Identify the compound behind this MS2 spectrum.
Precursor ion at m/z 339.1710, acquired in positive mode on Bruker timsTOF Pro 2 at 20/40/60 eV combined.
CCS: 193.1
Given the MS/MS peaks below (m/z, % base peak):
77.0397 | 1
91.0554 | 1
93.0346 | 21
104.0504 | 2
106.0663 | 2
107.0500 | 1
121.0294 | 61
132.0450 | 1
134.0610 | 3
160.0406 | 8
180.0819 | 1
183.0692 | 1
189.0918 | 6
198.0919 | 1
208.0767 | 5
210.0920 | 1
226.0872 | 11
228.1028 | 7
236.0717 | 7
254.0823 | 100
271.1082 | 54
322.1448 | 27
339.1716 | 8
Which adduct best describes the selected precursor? [M+H]+
Formula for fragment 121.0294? C7H5O2+
So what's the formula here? C20H22N2O3
Putative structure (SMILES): Cc1c(NC(=O)c2cccc(OC3CCCC3)c2)cccc1C(N)=O
